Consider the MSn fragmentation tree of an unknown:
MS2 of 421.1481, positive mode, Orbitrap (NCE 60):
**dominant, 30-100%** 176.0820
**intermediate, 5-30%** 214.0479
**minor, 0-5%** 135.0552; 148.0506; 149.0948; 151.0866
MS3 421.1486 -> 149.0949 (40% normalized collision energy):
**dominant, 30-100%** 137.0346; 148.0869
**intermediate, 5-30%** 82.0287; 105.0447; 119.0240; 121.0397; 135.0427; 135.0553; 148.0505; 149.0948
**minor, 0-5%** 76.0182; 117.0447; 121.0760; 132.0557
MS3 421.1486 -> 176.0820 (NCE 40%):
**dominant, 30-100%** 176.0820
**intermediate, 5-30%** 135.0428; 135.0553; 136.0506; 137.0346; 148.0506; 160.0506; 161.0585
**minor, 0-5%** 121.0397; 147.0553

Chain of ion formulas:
C20H20F3N4O3+ -(C12H9F3NO3)-> C8H11N3+
C20H20F3N4O3+ -(C11H10F3NO2)-> C9H10N3O+
ADDUCT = [M+H]+
FORMULA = C20H19F3N4O3
SMILES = COCCN(C)c1ccc(NC(=O)c2nc(-c3ccccc3)oc2C(F)(F)F)cn1
NAME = DGAT1-IN-3
